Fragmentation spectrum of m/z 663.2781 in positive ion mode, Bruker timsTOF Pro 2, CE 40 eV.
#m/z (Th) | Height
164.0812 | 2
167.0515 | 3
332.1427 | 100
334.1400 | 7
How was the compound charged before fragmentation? [2M+H]+. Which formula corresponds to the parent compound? C17H21N3O2S. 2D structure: N1(C(=O)c2ccc(C(C)(C)C)s2)CCc2nn(C)c(=O)cc2C1. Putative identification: 6-(5-tert-butylthiophene-2-carbonyl)-2-methyl-2H,3H,5H,6H,7H,8H-pyrido[4,3-c]pyridazin-3-one.
